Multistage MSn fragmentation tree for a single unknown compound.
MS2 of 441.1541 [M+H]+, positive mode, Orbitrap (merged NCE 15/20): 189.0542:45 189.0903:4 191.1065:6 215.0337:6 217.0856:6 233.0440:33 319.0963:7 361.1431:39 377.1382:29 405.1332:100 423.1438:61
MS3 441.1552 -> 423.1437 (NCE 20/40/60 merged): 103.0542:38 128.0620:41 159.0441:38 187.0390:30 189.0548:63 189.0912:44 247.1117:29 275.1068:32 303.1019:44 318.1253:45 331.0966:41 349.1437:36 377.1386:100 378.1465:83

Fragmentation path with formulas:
C24H25O8+ -(H2O)-> C24H23O7+
Molecular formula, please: C24H24O8
Which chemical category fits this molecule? Depsides and depsidones
What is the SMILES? CC=C(C)c1cc(OC)c(C)c2c1Oc1c(CO)c(O)cc(C(C)=CC(=O)O)c1C(=O)O2
Which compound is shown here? Auranticin A
